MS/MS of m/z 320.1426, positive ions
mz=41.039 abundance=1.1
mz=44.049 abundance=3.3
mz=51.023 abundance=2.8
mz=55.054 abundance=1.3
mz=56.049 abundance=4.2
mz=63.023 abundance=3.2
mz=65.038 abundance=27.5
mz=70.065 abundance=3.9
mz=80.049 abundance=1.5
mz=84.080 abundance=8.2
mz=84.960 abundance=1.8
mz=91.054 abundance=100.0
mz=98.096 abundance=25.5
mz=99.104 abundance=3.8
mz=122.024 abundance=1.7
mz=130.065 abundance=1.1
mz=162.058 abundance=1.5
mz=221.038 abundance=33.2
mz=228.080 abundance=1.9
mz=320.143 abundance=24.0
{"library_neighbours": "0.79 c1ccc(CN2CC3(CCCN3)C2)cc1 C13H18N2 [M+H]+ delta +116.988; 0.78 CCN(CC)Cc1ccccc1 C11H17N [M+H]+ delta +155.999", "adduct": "[M+H]+", "neutral_mass": "319.1354", "formula": "C16H21N3O2S", "diagnostic_ions": "91.054 = benzyl/tropylium; 84.080 = tetrahydropyridinium (piperidine type)", "smiles": "C1CCN(S(=O)(=O)c2cnn(Cc3ccccc3)c2)CC1C", "name": "1-[(1-benzyl-1H-pyrazol-4-yl)sulfonyl]-3-methylpiperidine", "instrument": "Orbitrap ID-X, MSn scans merged into one pseudo-MS2", "collision_energy": "stepped or merged NCE 20/30/40/60"}
